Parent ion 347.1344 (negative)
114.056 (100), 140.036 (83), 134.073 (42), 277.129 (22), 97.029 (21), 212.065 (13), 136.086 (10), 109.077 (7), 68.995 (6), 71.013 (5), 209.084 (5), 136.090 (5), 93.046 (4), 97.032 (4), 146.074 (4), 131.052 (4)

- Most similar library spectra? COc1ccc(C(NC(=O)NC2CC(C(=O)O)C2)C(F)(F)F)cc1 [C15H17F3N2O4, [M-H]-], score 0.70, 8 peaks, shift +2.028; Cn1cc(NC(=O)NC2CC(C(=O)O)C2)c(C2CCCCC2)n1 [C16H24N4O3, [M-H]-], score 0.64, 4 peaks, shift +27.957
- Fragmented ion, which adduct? [M-H]-
- Monoisotopic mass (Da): 348.1409
- Formula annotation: C14H19F3N4O3
- For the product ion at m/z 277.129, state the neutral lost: C3H2O2
- Resolved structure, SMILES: Cc1nn(C)c(C)c1C(NC(=O)NC1CC(C(=O)O)C1)C(F)(F)F
- Which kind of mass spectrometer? Bruker timsTOF Pro 2
- Energy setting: 40 eV
- Collision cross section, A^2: 176.0
